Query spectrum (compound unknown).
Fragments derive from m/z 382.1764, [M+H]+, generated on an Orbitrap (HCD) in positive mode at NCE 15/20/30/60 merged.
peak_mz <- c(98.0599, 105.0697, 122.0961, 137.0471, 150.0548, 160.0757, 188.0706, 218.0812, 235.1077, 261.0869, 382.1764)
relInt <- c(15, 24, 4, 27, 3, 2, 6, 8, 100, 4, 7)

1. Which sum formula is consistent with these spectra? C21H23N3O4
2. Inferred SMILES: O=C(NCCc1ccccc1)NCC1CC(=O)N(c2ccc3c(c2)OCO3)C1
